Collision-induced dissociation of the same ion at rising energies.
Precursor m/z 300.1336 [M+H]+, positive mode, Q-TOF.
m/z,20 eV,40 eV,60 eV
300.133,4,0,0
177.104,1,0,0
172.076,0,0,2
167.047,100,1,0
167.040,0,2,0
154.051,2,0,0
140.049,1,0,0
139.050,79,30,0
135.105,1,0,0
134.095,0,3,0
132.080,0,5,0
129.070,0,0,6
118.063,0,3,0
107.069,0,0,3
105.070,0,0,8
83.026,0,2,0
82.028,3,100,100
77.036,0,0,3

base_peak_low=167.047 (C7H7N2O3+); base_peak_high=82.028 (C4H4NO+)
1. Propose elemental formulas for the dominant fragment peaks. 167.047 C7H7N2O3+, 139.050 C6H7N2O2+, 82.028 C4H4NO+
2. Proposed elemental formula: C16H17N3O3
3. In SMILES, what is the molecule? CC1Cc2ccccc2N1C(=O)Cn1ccc(=O)n(C)c1=O
